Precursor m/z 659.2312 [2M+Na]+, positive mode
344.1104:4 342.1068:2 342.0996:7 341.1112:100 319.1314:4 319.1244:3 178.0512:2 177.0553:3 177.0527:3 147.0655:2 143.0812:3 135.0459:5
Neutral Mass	318.1216
Formula	C16H18N2O5
Fragments	341.1112 C16H18N2NaO5+; 177.0553 C10H9O3+; 135.0459 C8H7O2+
Smiles	CCN(C(=O)CCc1ccc2c(c1)OCO2)C1CC(=O)NC1=O
Name	3-(1,3-dioxaindan-5-yl)-N-(2,5-dioxopyrrolidin-3-yl)-N-ethylpropanamide
Instrument	Bruker timsTOF Pro 2
Collision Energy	40 eV
Ccs	224.9
